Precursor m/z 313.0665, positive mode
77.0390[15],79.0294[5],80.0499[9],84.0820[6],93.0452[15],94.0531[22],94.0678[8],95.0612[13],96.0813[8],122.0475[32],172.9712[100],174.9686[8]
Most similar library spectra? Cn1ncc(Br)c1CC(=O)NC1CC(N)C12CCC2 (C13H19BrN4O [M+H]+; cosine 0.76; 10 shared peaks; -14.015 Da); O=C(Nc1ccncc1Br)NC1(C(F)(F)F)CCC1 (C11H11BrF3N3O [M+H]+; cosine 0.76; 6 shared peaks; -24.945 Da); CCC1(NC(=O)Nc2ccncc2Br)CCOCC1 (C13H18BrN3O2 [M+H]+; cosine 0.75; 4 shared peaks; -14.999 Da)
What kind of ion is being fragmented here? [M+H]+
Assigned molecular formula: C12H17BrN4O
Determine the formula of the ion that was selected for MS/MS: C12H18BrN4O+
Give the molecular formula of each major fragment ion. 172.9712 C5H6BrN2+, 122.0475 C6H6N2O+, 94.0531 C5H6N2+
Annotated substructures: amide; primary amine; pyrazole; aryl bromide
Putative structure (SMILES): Cn1ncc(Br)c1CC(=O)NC1CC2(C1)CC2N
Instrument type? Bruker timsTOF Pro 2
Energy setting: 60 eV
Collision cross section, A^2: 165.3
